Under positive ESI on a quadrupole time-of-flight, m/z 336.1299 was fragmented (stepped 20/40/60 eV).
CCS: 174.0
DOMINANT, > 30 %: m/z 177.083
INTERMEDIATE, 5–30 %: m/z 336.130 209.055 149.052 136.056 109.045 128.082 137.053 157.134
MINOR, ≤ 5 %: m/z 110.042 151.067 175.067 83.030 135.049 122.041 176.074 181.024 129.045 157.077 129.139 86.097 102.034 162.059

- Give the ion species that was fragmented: [M+H]+
- Neutral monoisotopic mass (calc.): 335.1216
- Elemental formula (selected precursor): C15H19FN5OS+
- Label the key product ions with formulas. 209.055 C10H10FN2S+, 177.083 C10H10FN2+, 149.052 C8H6FN2+, 128.082 C5H10N3O+, 109.045 C7H6F+
- Give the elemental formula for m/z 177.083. C10H10FN2+
- Which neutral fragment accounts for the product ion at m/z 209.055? C5H9N3O
- Do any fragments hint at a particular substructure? 109.045 = fluorobenzyl
- Which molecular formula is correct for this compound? C15H18FN5OS
- double_bond_equivalents: 9
- Substructure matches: methoxy; thioether; benzene ring; imidazole; aryl fluoride
- Any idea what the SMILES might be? CCn1c(CSc2nncn2CCOC)nc2c(F)cccc21
- Identify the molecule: 1-ethyl-4-fluoro-2-({[4-(2-methoxyethyl)-4H-1,2,4-triazol-3-yl]sulfanyl}methyl)-1H-1,3-benzodiazole
